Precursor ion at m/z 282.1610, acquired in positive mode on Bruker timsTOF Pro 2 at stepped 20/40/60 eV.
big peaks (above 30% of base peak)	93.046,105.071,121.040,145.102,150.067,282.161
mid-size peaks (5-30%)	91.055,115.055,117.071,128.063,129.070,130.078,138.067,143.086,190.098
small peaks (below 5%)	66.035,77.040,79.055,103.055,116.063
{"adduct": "[M+H]+", "candidate_formulas": "C14H20FN3O2 (-0.8 ppm), C15H24NO2P (-2.6 ppm), C17H19N3O (+3.2 ppm), C12H25FNO3P (-6.7 ppm); 14 CHNOPSFCl formulas within 10 ppm", "formula": "C17H19N3O", "fragments": "150.067 C7H8N3O+, 145.102 C11H13+, 93.046 C5H5N2+", "diagnostic_ions": "91.055 = benzyl/tropylium", "smiles": "Cc1cnc(C(=O)N2CCC(c3ccccc3C)C2)cn1", "name": "2-methyl-5-[3-(2-methylphenyl)pyrrolidine-1-carbonyl]pyrazine"}
